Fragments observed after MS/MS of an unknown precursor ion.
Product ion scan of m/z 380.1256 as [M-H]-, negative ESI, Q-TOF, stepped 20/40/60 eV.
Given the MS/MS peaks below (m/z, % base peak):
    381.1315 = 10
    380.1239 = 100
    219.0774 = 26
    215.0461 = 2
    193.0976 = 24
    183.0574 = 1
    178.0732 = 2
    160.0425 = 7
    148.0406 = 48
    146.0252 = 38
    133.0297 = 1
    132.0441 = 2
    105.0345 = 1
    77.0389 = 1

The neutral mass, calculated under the [M-H]- assumption, is 380.1256 + 1.0073 = 381.1329 Da.
Tolerance 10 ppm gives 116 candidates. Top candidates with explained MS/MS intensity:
C11H21F2N9S2 -0.2 ppm, 94%
C13H19N9O3S -0.7 ppm, 94%
C20H19N3O5 +1.1 ppm, 94%
C17H20FN3O6 -1.9 ppm, 94%
C10H17F2N9O5 +2.1 ppm, 94%
Fragment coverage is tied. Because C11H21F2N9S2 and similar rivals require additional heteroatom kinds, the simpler C20H19N3O5 is chosen (+1.1 ppm; RDBE 13).
Breaking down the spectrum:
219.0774 C11H11N2O3-, loss of C9H7NO2
193.0976 C10H13N2O2-, loss of C10H5NO3
160.0425 C9H6NO2-, loss of C11H12N2O3
148.0406 C8H6NO2-, loss of C12H12N2O3
146.0252 C8H4NO2-, loss of C12H14N2O3
Fragment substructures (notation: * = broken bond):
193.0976 *NCC(=O)Nc1cc(C)ccc1OC
160.0425 *CN1C(=O)c2ccccc2C1=O
148.0406 *N1C(=O)c2ccccc2C1=O
146.0252 *N1C(=O)c2ccccc2C1=O
The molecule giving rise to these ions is COc1ccc(C)cc1NC(=O)CNC(=O)CN1C(=O)c2ccccc2C1=O (C20H19N3O5).
